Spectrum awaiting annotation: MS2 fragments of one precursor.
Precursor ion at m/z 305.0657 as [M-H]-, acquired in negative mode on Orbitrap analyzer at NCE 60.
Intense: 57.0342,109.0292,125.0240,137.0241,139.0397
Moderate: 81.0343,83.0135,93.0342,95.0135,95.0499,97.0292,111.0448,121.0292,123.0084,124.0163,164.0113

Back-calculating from [M-H]-, 305.0657 + 1.0073 yields a neutral mass of 306.0730 Da.
Got 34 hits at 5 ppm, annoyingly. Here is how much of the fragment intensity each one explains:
C9H15N4O6P +0.2 ppm, 100%
C10H15ClN4O5 -0.4 ppm, 100%
C13H16F2O4S -2.5 ppm, 100%
C15H14O7 -3.2 ppm, 100%
C13H13F3O5 +4.8 ppm, 100%
Rather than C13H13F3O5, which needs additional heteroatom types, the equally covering C15H14O7 is selected (-3.2 ppm, RDBE 9).
Fragment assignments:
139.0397 C7H7O3-, loss of C8H6O4
137.0241 C7H5O3-, loss of C8H8O4
125.0240 C6H5O3-, loss of C9H8O4
124.0163 C6H4O3-, loss of C9H9O4
123.0084 C6H3O3-, loss of C9H10O4
111.0448 C6H7O2-, loss of C9H6O5
109.0292 C6H5O2-, loss of C9H8O5
97.0292 C5H5O2-, loss of C10H8O5
57.0342 C3H5O-, loss of C12H8O6
Assigned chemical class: Flavonoids / Flavans
Where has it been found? Camellia sinensis, Vitis vinifera, Acacia mearnsii, Vicia faba and others
The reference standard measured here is (+)-epigallocatechin, C15H14O7, Oc1cc(O)c2c(c1)OC(c1cc(O)c(O)c(O)c1)C(O)C2.
Configuration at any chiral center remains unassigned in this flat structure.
